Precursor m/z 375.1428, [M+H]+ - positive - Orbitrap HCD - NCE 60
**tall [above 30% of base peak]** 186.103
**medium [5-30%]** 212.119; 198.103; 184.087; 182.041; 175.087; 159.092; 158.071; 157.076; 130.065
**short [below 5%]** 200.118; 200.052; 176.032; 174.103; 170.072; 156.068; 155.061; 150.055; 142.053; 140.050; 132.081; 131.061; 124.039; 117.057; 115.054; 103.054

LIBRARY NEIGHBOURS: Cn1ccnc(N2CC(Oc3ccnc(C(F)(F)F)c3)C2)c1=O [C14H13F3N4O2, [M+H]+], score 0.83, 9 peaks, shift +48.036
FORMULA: C19H17F3N4O
FRAGMENTS: 212.119 C13H14N3+, 186.103 C11H12N3+, 184.087 C11H10N3+, 182.041 C9H6F2NO+, 157.076 C10H9N2+
SMILES: N#Cc1cc2c(nc1N1CC(Oc3ccnc(C(F)(F)F)c3)C1)CCCC2
